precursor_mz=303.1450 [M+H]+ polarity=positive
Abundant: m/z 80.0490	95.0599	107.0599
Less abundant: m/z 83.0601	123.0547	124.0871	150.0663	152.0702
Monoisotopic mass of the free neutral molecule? 302.1379
Possible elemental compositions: C15H18N4O3 (-0.6 ppm), C14H26Cl2F2 (-0.8 ppm), C12H22ClF3N2O (+1.5 ppm); 17 CHNOPSFCl formulas within 5 ppm
Suggest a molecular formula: C15H18N4O3
Assigned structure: COc1ccc(NC(=O)N2CCc3nc[nH]c3C2)cc1OC
Which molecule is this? N-(3,4-DIMETHOXYPHENYL)-1H,4H,5H,6H,7H-IMIDAZO[4,5-C]PYRIDINE-5-CARBOXAMIDE
Which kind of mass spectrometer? Orbitrap ID-X
CE: NCE 60%
